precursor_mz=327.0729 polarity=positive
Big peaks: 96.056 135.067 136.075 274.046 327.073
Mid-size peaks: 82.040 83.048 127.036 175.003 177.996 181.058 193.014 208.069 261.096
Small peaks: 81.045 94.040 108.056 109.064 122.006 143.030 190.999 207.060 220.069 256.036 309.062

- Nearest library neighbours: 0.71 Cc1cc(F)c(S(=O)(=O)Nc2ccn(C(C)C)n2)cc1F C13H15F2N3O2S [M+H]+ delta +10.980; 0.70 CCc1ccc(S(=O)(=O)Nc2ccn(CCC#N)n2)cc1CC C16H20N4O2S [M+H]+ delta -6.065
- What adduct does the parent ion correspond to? [M+H]+
- Which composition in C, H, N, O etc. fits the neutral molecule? C13H12F2N4O2S
- Parent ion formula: C13H13F2N4O2S+
- Determine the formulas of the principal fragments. 274.046 C10H10F2N3O2S+; 193.014 C7H7F2O2S+; 175.003 C7H5F2OS+; 135.067 C6H7N4+; 127.036 C7H5F2+; 96.056 C4H6N3+; 94.040 C4H4N3+; 82.040 C3H4N3+
- Identify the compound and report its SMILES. Cc1cc(F)c(S(=O)(=O)Nc2ccn(CCC#N)n2)cc1F
- Which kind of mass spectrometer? Bruker timsTOF Pro 2
- Collision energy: 20/40/60 eV combined
- CCS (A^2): 168.8
